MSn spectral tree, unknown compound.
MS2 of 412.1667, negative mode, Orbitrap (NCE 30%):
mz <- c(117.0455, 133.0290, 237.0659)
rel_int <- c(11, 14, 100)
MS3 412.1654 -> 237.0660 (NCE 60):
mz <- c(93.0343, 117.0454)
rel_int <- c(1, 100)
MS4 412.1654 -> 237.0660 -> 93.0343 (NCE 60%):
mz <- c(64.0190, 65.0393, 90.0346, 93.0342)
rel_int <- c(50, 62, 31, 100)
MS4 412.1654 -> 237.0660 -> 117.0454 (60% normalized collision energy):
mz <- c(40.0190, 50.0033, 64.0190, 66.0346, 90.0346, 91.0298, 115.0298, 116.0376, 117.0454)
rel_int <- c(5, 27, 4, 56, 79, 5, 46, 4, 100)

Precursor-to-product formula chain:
C25H22N3O3- -(C11H13NO)-> C14H9N2O2- -(C8H4N2O)-> C6H5O-
C25H22N3O3- -(C11H13NO)-> C14H9N2O2- -(C7H4O2)-> C7H5N2-
{"adduct": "[M-H]-", "formula": "C25H23N3O3", "smiles": "CCc1cccc(C)c1NC(=O)COc1ccccc1C(=O)Nc1ccc(C#N)cc1"}
